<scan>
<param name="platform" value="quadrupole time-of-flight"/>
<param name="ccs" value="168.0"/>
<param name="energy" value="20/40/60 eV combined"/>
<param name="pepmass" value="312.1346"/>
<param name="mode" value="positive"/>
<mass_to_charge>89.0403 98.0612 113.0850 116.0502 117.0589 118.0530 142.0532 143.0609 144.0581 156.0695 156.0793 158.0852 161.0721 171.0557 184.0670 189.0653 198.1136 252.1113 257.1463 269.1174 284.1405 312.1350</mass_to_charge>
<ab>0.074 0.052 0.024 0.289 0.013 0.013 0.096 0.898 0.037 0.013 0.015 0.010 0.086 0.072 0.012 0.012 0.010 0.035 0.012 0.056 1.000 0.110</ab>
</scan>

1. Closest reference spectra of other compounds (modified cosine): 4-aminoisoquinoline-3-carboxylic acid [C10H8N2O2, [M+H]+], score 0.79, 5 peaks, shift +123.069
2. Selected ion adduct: [M+H-NH3]+
3. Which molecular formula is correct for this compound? C17H20N4O3
4. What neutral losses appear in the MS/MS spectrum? CO (carbon monoxide) to 284.1405
5. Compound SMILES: COCC1(C(N)=O)CCCN1C(=O)c1cc(-n2cccc2)ccn1
6. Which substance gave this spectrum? 2-(methoxymethyl)-1-[4-(1H-pyrrol-1-yl)pyridine-2-carbonyl]pyrrolidine-2-carboxamide
